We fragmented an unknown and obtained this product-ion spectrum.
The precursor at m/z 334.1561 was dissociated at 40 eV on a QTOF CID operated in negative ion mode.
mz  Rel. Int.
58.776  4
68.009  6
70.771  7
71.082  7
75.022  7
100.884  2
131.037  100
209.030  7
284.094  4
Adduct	[M-H]-
Formula	C20H21N3O2
Name	N-cyclopropyl-6-methoxy-N-[1-(pyridin-3-yl)ethyl]-1H-indole-2-carboxamide
Smiles	COc1ccc2cc(C(=O)N(C3CC3)C(C)c3cccnc3)[nH]c2c1
